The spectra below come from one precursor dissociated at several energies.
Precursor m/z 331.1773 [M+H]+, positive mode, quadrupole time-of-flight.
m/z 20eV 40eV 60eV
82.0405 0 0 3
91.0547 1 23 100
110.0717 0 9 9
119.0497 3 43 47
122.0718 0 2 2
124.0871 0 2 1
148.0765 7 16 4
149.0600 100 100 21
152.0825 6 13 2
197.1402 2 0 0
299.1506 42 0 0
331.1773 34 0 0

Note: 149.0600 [C9H9O2+] is the top peak at low CE, replaced by 91.0547 [C7H7+] once the energy is high.
FORMULA: C17H22N4O3
SMILES: COCc1ccccc1C(=O)N(C)CC1OCCC1c1ncn[nH]1
NAME: 2-(methoxymethyl)-N-methyl-N-{[(2S,3S)-3-(1H-1,2,4-triazol-5-yl)oxolan-2-yl]methyl}benzamide
